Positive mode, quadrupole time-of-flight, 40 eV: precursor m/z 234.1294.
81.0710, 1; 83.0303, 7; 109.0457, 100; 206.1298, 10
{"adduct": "[M+H-NH3]+", "neutral_mass": "250.1481", "formula": "C14H19FN2O", "precursor_ion": "C14H17FNO+", "fragments": "109.0457 C7H6F+", "groups": "amide; primary amine; benzene ring; aryl fluoride", "smiles": "NC1CCCC(C(=O)NCc2cccc(F)c2)C1", "name": "3-amino-N-[(3-fluorophenyl)methyl]cyclohexane-1-carboxamide"}
